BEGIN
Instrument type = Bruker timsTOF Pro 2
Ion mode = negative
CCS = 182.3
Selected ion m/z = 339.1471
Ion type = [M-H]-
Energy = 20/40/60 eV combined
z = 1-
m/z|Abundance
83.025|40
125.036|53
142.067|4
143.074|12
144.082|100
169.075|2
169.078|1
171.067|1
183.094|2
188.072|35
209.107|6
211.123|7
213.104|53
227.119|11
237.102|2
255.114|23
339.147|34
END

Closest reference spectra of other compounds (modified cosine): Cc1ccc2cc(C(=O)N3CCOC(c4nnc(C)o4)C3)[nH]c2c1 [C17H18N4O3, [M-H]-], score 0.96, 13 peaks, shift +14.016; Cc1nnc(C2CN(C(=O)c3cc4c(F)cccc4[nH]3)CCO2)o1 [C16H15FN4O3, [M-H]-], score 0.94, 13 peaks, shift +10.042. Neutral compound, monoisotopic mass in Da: 340.1535. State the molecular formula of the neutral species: C18H20N4O3. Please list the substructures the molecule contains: amide, benzene ring, indole, morpholine. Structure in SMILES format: Cc1nnc(C2CN(C(=O)c3cc4c(C)c(C)ccc4[nH]3)CCO2)o1.
